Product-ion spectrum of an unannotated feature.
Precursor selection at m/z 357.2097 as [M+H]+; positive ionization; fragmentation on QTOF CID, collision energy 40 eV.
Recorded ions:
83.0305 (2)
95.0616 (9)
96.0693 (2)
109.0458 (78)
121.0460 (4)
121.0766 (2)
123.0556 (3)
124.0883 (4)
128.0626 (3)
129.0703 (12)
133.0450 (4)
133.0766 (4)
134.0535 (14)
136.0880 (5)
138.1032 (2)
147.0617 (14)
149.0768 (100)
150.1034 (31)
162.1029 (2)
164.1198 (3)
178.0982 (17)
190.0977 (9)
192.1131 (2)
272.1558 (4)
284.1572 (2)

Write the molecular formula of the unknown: C20H25FN4O. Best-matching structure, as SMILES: C1(=O)CCC(NC2CC(c3cccc(F)c3)C2)C(c2ccnn2C)N1C.
